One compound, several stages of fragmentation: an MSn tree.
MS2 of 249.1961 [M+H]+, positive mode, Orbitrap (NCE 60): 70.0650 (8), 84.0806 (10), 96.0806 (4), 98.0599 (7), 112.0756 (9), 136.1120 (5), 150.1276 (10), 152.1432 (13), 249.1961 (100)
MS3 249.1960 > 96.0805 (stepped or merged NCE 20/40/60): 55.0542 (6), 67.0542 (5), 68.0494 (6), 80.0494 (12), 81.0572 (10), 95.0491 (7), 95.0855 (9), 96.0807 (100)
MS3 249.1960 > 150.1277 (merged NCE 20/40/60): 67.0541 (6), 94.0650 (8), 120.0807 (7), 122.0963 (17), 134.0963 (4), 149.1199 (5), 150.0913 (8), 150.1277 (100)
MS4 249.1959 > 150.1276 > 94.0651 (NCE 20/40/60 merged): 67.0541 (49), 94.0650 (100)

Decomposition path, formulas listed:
C15H25N2O+ -(C9H15NO)-> C6H10N+
C15H25N2O+ -(C5H9NO)-> C10H16N+ -(C4H8)-> C6H8N+
- From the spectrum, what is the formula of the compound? C15H24N2O
- Which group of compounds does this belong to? Lupin alkaloids / Matrine alkaloids
- Propose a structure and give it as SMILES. C12CCCN3CCCC(CN4C(=O)CCCC14)C23
- Can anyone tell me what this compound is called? Sophoridine
